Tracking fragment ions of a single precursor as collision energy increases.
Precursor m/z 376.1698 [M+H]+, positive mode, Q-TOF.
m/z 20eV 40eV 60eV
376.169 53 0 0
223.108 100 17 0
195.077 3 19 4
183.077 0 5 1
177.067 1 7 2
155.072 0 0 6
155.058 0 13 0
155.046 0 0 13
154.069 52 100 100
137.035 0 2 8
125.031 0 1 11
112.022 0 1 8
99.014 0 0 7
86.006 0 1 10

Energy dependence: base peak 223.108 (C11H15N2O3+) at low CE -> 154.069 (C8H12NS+) at high CE.
Question: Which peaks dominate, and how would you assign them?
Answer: 223.108 C11H15N2O3+; 195.077 C9H11N2O3+; 154.069 C8H12NS+; 125.031 C6H7NS+; 86.006 C3H4NS+
Question: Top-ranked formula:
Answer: C19H25N3O3S
Question: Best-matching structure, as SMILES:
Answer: CCOC(=O)C1=C(C)N(C2CC2)C(=O)NC1c1cnc(C2CCCC2)s1
